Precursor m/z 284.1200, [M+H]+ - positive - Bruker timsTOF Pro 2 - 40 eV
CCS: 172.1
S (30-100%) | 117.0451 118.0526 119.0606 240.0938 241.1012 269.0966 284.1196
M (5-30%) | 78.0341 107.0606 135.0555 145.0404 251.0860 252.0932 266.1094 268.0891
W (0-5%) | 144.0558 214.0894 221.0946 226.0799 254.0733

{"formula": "C16H14FN3O", "smiles": "CCc1cc(NC(=O)c2ccc3nccn3c2)ccc1F"}
